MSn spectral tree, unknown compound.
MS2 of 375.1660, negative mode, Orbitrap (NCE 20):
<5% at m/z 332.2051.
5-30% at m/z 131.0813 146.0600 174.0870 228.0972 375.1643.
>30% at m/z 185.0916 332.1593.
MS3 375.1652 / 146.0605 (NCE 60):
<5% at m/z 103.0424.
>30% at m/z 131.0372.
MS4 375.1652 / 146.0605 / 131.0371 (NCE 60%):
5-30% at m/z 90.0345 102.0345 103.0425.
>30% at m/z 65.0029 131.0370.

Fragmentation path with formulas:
C18H23N4O5-, minus C9H15N3O4 gives C9H8NO-, minus CH3 gives C8H5NO-
1. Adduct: [M-H]-
2. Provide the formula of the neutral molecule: C18H24N4O5
3. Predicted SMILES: COc1cccc2ccn(CCC(=O)NC(CCCNC(N)=O)C(=O)O)c12
